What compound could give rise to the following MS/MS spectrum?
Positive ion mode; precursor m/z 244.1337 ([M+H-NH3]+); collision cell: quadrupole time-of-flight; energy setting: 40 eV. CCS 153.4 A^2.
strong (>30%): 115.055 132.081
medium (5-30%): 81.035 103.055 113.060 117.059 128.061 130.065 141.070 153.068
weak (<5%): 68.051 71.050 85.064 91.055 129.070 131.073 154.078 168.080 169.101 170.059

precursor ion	C15H18NO2+
formula	C15H20N2O2
smiles	COC1CC(C(=O)NC2Cc3ccccc3C2N)C1
